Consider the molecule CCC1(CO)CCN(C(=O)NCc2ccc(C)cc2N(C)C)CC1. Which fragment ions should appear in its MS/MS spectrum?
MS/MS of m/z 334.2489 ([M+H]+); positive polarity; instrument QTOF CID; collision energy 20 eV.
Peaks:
- Major (30-100%): 144.1390, 148.1128, 191.1187, 334.2498
- Moderate (5-30%): 136.1128, 170.1183
Collision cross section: 188.5
